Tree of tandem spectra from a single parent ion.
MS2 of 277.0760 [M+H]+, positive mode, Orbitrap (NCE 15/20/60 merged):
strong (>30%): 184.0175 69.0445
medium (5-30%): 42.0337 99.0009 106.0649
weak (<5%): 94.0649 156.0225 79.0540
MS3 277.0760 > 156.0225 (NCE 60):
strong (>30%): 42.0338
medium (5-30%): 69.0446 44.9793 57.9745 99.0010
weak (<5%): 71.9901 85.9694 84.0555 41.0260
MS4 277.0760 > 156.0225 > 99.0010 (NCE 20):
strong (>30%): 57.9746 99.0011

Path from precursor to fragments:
C12H13N4O2S+ -(C7H7NO)-> C5H6N3OS+ -(C2H3NO)-> C3H3N2S+
1. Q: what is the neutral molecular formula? C12H12N4O2S
2. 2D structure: Cc1n[nH]c(SCC(=O)Nc2ccccc2)nc1=O
